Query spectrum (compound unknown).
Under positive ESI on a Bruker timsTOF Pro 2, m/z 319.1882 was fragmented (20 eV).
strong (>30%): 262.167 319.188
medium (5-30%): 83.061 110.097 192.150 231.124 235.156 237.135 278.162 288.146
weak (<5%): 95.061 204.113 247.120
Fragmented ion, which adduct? [M+H]+. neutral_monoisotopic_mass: 318.1804. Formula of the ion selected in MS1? C15H23N6O2+. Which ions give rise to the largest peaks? 262.167 C13H20N5O+; 235.156 C12H19N4O+; 192.150 C11H18N3+; 110.097 C7H12N+; 83.061 C4H7N2+. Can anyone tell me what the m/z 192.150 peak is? C11H18N3+. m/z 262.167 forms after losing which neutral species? C2H3NO. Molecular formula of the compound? C15H22N6O2. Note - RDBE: 8. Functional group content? amide; tertiary amine; piperidine; imidazole. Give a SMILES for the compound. Cc1nonc1C(=O)NCC1CCCN(C)C1c1cncn1C.
